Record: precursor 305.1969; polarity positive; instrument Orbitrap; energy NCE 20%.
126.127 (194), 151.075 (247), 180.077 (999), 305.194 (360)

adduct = [M+H]+
formula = C16H24N4O2
smiles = CCc1cc(=O)n(CC(=O)NCCC2=CCCCC2)c(N)n1
